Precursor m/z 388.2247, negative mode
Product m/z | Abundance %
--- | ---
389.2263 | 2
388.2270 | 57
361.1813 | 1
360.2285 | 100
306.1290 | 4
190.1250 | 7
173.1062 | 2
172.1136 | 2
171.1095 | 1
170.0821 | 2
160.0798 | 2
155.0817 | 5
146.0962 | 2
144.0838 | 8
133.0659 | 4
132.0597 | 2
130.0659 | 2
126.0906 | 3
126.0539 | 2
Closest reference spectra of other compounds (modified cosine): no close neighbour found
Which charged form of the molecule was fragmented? [M-H]-
Monoisotopic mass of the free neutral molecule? 389.2315
Determine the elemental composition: C21H31N3O4
Best-matching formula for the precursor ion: C21H30N3O4-
Fragment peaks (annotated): 360.2285 C20H30N3O3-, 190.1250 C12H16NO-, 144.0838 C10H10N-
In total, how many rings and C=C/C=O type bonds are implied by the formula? 8
What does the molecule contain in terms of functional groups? carboxylic acid; lactam; tertiary amine; benzene ring; morpholine
SMILES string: CN(CC1OCCN(C)C1c1ccccc1)C1CCCCN(CC(=O)O)C1=O
Instrument: Bruker timsTOF Pro 2
Which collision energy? 40 eV
CCS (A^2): 195.9
